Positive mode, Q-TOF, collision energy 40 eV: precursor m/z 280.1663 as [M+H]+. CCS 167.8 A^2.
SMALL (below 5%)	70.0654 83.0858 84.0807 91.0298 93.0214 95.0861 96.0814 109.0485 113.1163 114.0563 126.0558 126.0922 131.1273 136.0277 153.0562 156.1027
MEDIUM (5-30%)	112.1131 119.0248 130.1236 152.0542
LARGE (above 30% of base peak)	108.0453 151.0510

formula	C14H21N3O3
name	4-(hydroxymethyl)-N-(6-methoxypyridin-2-yl)-4-methylpiperidine-1-carboxamide
smiles	COc1cccc(NC(=O)N2CCC(C)(CO)CC2)n1
